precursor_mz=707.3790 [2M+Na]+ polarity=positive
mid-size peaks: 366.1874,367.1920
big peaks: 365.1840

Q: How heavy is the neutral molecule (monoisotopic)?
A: 342.1943
Q: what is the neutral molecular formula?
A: C20H26N2O3
Q: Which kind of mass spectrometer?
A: Bruker timsTOF Pro 2
Q: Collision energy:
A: 40 eV
Q: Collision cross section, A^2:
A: 253.8
